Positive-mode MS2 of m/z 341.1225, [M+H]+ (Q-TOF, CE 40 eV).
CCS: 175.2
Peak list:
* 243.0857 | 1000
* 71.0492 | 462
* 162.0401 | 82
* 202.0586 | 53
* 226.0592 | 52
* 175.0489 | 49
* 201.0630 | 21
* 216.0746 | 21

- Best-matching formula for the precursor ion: C15H16F3N4O2+
- Predicted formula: C15H15F3N4O2
- Identify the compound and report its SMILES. Cc1cc(NC(=O)C2CCCO2)n(-c2ccc(C(F)(F)F)cn2)n1
